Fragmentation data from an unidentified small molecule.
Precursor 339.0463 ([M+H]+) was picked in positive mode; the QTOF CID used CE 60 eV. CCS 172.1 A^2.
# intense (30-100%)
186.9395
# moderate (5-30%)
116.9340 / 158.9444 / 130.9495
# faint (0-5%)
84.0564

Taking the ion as [M+H]+, the neutral mass is 339.0463 - 1.0073 = 338.0390 Da.
The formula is C13H15BrN4O2 (+3.5 ppm, RDBE 8).
Breaking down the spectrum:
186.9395 C6H4BrO2+, loss of C7H12N4
158.9444 C5H4BrO+, loss of C8H12N4O
130.9495 C4H4Br+, loss of C9H12N4O2
116.9340 C3H2Br+, loss of C10H14N4O2
84.0564 C3H6N3+, loss of C10H10BrNO2
Fragment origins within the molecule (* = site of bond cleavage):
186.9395 *C(=O)c1cc(Br)oc1C
158.9444 *c1cc(Br)oc1C
84.0564 *c1nncn1C
What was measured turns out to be Cc1oc(Br)cc1C(=O)N1CCCC1c1nncn1C, i.e. C13H15BrN4O2.
Record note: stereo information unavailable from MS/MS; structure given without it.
